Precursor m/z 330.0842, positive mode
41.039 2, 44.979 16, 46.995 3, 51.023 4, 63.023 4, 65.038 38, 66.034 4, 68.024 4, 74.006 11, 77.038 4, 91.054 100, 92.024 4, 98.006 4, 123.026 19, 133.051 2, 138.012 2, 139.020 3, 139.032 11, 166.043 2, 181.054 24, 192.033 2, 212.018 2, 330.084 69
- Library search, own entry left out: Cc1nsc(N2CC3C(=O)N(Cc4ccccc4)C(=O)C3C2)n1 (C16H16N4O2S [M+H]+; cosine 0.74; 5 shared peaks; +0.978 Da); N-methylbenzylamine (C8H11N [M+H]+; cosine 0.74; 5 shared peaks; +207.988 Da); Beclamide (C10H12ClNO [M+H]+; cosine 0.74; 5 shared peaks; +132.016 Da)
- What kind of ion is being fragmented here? [M+H]+
- Calc. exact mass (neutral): 329.0769
- Neutral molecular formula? C15H15N5S2
- What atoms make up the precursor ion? C15H16N5S2+
- Formula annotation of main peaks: 123.026 C7H7S+; 91.054 C7H7+; 44.979 CHS+
- Degree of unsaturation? 11
- Structure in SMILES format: CSc1nc(C)cc(-n2cnc(SCc3ccccc3)n2)n1
- Which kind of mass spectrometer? Orbitrap ID-X, MSn scans merged into one pseudo-MS2
- Which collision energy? stepped or merged NCE 20/40/45/60
